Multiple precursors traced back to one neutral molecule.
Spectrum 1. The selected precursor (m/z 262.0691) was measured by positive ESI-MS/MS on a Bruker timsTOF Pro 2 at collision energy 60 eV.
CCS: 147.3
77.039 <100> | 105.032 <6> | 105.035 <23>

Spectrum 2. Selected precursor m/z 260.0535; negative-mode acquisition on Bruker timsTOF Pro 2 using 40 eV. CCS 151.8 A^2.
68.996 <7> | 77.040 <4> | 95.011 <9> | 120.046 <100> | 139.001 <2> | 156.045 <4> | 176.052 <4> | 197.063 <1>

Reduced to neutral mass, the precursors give 261.0618 from 262.0691 as [M+H]+, 261.0608 from 260.0535 as [M-H]-.
Q: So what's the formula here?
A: C11H10F3NO3
Q: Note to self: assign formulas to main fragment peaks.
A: from the [M+H]+ precursor, 105.035 C4H6FO2+, 105.032 C7H5O+, 77.039 C6H5+
Q: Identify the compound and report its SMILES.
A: O=C(O)CC(NC(=O)c1ccccc1)C(F)(F)F
